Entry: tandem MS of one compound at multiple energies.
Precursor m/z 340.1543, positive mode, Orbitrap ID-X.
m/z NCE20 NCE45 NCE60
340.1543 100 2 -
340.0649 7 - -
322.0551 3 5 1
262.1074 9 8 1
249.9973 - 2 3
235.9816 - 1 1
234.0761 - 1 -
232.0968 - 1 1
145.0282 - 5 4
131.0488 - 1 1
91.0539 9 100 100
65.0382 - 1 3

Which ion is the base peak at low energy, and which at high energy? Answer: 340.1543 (C20H22NO4+) and 91.0539 (C7H7+), respectively.
adduct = [M+H]+
fragments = 91.0539 C7H7+
formula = C20H21NO4
smiles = CCOC(=O)COc1cccc2c1CCN(Cc1ccccc1)C2=O
